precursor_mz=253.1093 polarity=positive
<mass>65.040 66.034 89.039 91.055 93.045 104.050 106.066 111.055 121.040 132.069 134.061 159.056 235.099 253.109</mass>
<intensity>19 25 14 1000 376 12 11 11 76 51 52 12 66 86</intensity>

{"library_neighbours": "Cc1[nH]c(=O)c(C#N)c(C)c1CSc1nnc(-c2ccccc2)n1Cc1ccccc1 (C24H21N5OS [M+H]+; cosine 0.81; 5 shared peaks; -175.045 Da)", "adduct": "[M+H]+", "formula": "C14H12N4O", "fragments": "235.099 C14H11N4+; 132.069 C8H8N2+; 93.045 C5H5N2+; 91.055 C7H7+", "smiles": "Cc1cnc(-c2nc(Cc3ccccc3)no2)cn1", "name": "2-(3-benzyl-1,2,4-oxadiazol-5-yl)-5-methylpyrazine", "instrument": "Bruker timsTOF Pro 2", "collision_energy": "20/40/60 eV combined"}
